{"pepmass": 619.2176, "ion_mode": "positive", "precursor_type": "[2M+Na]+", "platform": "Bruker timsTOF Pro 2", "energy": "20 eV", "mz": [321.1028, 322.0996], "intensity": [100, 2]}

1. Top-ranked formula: C14H16F2N2O3
